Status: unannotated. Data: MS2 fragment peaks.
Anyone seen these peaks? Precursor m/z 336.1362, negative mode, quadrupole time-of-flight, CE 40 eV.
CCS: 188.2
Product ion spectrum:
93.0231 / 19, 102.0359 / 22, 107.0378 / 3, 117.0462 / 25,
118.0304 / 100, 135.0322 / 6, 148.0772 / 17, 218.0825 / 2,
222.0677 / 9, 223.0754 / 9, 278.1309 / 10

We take [M-H]-, so the intact neutral weighs 336.1362 + 1.0073 = 337.1435 Da.
Against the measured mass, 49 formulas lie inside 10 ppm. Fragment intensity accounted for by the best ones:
C19H19N3O3 +2.5 ppm, 100%
C9H17F2N9O3 +3.7 ppm, 96%
C12H16FN9O2 +7.1 ppm, 100%
Result: C19H19N3O3 (+2.5 ppm, RDBE 12). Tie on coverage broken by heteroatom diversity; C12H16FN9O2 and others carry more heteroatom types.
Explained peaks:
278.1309 C17H16N3O-, loss of C2H2O2
148.0772 C9H10NO-, loss of C10H8N2O2
135.0322 C7H5NO2-, loss of C12H13N2O
118.0304 C7H4NO-, loss of C12H14N2O2
117.0462 C7H5N2-, loss of C12H13NO3
102.0359 C7H4N-, loss of C12H14N2O3
93.0231 C5H3NO-, loss of C14H15N2O2
Identified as c1(OCC(=O)NCc2ccnc(OCC3CC3)c2)ccc(C#N)cc1 (molecular formula C19H19N3O3).
